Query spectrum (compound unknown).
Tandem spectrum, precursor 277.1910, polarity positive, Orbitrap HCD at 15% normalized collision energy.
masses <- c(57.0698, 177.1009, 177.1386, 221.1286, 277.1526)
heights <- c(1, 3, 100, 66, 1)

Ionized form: [M+H]+. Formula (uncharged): C16H24N2O2. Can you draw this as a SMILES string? CC(C)(C)OC(=O)N1CCNCC1Cc1ccccc1. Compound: (S)-1-Boc-2-benzylpiperazine.
